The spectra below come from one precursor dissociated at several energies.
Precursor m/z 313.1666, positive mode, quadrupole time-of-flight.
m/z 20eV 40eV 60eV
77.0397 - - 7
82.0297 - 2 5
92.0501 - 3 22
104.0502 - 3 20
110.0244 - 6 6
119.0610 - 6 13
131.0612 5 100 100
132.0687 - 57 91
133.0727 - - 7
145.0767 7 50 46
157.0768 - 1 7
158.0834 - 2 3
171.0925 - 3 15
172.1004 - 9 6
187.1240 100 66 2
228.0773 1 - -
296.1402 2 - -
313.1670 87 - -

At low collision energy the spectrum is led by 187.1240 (C12H15N2+); at high energy, 131.0612 (C8H7N2+) takes over.
Q: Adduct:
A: [M+H]+
Q: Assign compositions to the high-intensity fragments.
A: 187.1240 C12H15N2+; 171.0925 C11H11N2+; 145.0767 C9H9N2+; 132.0687 C8H8N2+; 131.0612 C8H7N2+; 119.0610 C7H7N2+; 92.0501 C6H6N+
Q: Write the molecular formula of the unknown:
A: C17H20N4O2
Q: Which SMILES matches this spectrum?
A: Cc1cc(C(=O)NC(CC(C)C)c2nc3ccccc3[nH]2)on1
